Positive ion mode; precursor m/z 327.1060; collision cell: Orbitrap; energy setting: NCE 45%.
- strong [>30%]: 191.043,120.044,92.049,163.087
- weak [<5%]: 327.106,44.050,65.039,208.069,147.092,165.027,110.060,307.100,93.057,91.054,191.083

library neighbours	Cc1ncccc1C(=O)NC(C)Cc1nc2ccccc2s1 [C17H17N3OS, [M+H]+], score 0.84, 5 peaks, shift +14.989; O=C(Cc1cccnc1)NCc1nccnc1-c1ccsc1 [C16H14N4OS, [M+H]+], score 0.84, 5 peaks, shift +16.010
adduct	[M+H]+
neutral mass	326.0991
formula	C14H13F3N4O2
smiles	O=C(Cc1cccnc1)NCCn1nc(C(F)(F)F)ccc1=O
